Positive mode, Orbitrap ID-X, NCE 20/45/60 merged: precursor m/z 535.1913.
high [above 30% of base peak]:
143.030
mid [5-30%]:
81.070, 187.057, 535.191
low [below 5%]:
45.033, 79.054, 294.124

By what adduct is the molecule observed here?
[M+H]+
Monoisotopic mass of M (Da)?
534.1827
What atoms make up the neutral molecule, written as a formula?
C27H24F2N6O4
Determine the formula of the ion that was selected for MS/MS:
C27H25F2N6O4+
Which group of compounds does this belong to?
Organoheterocyclic compounds > Benzopyrazoles > Indazoles
Translate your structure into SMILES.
COc1cnccc1Nc1nc(-c2nn(Cc3c(F)cc(OCCO)cc3F)c3ccccc23)ncc1OC
